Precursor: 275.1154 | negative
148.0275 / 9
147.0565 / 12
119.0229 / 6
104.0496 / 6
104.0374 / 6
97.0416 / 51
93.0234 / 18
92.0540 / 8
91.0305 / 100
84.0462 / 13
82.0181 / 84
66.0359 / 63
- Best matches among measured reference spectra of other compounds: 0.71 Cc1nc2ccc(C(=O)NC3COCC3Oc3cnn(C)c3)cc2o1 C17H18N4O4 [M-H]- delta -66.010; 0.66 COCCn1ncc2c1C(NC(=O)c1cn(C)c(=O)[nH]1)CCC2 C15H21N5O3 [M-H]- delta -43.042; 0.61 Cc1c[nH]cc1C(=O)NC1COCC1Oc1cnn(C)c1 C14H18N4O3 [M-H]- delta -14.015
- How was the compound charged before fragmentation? [M-H]-
- What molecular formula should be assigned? C13H16N4O3
- Determine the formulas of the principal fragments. 91.0305 C5H3N2-; 82.0181 C3H2N2O-; 66.0359 C4H4N-
- Annotation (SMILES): Cn1cc(OC2COCC2NC(=O)c2ccc[nH]2)cn1
- Instrument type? Bruker timsTOF Pro 2
- Collision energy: 60 eV
- CCS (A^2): 160.1
